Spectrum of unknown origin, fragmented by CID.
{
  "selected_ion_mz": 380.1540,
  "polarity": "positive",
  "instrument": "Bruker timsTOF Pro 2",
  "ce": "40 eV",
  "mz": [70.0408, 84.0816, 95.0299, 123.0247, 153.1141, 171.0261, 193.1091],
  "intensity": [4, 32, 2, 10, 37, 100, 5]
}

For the [M+H]+ case the neutral comes to 380.1540 - 1.0073 = 379.1467 Da.
formula_candidates=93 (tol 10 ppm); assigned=C17H19F2N5O3; error=+3.0 ppm; rdbe=10
Fragment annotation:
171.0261 C8H5F2O2+, loss of C9H15N5O
84.0816 C5H10N+, loss of C12H10F2N4O3; tetrahydropyridinium (piperidine type)
70.0408 C2H4N3+, loss of C15H16F2N2O3
Give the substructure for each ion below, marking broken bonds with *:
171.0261 *C(=O)c1ccccc1OC(F)F
84.0816 *C1CCCCN1*
70.0408 *c1nc[nH]n1
Final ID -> O=C(NCC(=O)N1CCCCC1c1nc[nH]n1)c1ccccc1OC(F)F | C17H19F2N5O3
